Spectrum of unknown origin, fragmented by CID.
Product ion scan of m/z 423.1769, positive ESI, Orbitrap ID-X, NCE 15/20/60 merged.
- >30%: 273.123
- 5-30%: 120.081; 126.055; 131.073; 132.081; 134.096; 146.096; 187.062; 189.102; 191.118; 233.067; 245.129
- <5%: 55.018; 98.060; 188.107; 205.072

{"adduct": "[M+H]+", "neutral_mass": "422.1703", "precursor_ion": "C21H23N6O4+", "fragments": "273.123 C15H17N2O3+, 189.102 C11H13N2O+, 146.096 C10H12N+", "formula": "C21H22N6O4", "rdbe": "14", "groups": "amide, lactam, benzene ring, pyridine, piperazine, imidazole", "smiles": "Cc1ccc(N2CCN(C(=O)CCC(=O)Nc3ccc4[nH]c(=O)[nH]c4n3)CC2=O)cc1"}
